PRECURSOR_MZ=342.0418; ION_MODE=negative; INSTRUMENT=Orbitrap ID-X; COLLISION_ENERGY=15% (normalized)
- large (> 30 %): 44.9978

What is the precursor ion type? [M+HCOO]-
So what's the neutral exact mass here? 297.0436
So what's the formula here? C13H13Cl2N3O
Proposed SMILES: C(c1cn(-c2ccc(Cl)c(Cl)c2)nn1)C1(O)CCC1
